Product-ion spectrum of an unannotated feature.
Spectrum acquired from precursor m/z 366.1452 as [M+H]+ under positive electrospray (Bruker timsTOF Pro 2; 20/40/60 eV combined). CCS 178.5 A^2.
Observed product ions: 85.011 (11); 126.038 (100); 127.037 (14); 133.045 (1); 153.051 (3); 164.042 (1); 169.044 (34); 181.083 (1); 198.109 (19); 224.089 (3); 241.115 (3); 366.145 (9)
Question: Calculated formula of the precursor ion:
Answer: C18H22F2N3OS+
Question: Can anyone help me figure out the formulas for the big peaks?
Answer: 198.109 C11H14F2N+, 169.044 C7H9N2OS+, 127.037 C7H5F2+
Question: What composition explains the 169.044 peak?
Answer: C7H9N2OS+
Question: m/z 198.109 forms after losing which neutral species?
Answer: C7H8N2OS
Question: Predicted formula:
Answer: C18H21F2N3OS
Question: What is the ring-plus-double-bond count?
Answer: 9
Question: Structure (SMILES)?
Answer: Cc1nc(C(C)NC(=O)N2CCCC(c3ccc(F)c(F)c3)C2)cs1
